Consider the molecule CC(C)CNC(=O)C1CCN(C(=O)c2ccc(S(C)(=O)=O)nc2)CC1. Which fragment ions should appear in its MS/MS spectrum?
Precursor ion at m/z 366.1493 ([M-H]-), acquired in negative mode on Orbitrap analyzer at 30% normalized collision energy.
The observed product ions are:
ProductMz	intensity [%]	ion
366.149	50.8	C17H24N3O4S-
199.017	94.9	C7H7N2O3S-
156.012	83.7	C6H6NO2S-
78.985	100.0	CH3O2S-
44.998	91.3
41.998	93.4	CNO-
